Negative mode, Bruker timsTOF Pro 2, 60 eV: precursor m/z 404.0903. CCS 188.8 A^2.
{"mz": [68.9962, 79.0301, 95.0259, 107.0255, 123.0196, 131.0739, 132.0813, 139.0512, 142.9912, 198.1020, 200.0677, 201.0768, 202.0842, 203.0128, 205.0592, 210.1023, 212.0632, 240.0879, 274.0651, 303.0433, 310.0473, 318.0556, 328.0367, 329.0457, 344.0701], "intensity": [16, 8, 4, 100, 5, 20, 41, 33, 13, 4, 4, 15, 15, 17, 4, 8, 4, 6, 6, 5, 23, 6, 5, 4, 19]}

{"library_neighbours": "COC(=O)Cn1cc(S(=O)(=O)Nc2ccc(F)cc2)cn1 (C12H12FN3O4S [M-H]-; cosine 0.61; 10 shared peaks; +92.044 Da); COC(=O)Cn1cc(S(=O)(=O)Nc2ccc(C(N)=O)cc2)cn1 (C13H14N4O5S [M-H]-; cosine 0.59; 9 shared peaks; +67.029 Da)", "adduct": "[M-H]-", "candidate_formulas": "C16H18F3N3O4S (+1.4 ppm), C18H25ClFNO2S2 (-5.8 ppm), C13H22F3N3O4S2 (-6.9 ppm), C11H16F5N7O2S (-7.5 ppm); 181 CHNOPSFCl formulas within 10 ppm", "formula": "C16H18F3N3O4S", "groups": "ester; methoxy; aniline nitrogen; sulfonamide; benzene ring; pyrazole; trifluoromethyl", "smiles": "COC(=O)Cn1cc(S(=O)(=O)Nc2ccc(C(C)(C)C(F)(F)F)cc2)cn1"}
